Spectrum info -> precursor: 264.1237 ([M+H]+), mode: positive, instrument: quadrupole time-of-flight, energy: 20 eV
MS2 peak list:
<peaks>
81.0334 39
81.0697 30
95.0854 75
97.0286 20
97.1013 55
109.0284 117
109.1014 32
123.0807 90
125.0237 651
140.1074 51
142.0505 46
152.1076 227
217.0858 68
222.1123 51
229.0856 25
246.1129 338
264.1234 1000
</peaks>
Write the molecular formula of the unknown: C14H17NO4
Enter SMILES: O=C(CC1CC=CCC1)NCc1ccc(C(=O)O)o1
Which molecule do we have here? 5-{[2-(cyclohex-3-en-1-yl)acetamido]methyl}furan-2-carboxylic acid
